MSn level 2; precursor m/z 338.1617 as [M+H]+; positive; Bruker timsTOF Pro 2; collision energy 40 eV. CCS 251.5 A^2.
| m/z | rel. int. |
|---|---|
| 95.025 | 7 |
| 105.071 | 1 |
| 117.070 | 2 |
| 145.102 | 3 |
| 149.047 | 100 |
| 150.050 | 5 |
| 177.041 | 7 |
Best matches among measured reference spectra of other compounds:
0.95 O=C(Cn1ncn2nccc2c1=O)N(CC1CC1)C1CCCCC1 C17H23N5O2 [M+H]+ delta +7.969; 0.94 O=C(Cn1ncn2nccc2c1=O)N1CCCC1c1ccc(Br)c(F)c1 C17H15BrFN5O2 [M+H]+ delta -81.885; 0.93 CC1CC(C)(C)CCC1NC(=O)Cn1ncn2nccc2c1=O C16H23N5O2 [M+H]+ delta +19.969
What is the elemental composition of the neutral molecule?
C18H19N5O2
Degree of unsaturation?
12
Structural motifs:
amide; benzene ring; pyrazole
Best-matching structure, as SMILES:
CC1(C)CN(C(=O)Cn2ncn3nccc3c2=O)C1c1ccccc1
